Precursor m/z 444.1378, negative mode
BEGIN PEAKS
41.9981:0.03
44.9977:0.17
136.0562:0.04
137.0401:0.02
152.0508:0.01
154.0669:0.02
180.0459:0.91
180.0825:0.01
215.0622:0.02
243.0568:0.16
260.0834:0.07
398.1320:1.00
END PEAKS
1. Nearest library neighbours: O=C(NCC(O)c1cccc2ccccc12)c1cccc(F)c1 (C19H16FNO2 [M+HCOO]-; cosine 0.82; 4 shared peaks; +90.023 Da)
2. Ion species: [M+HCOO]-
3. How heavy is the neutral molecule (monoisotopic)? 399.1394
4. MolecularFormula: C21H19F2N3O3
5. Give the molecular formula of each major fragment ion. 398.1320 C21H18F2N3O3-; 180.0459 C12H6NO-; 136.0562 C8H7FN-; 41.9981 CNO-
6. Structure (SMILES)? O=C(NCc1ccc(Oc2cccnc2)c(F)c1)NCC(O)c1ccc(F)cc1
7. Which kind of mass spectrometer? Orbitrap ID-X
8. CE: 20% (normalized)
